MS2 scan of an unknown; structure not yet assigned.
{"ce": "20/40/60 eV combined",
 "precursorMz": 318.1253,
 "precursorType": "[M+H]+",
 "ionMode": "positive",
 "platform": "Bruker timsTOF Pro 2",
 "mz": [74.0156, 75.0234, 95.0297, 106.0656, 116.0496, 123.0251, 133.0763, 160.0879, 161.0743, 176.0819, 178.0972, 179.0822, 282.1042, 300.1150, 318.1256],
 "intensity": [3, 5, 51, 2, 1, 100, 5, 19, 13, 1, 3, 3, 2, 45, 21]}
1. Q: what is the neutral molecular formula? C16H16FN3O3
2. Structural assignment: c1n[nH]c(C2CCCCN2C(=O)c2cccc(F)c2)c1C(=O)O
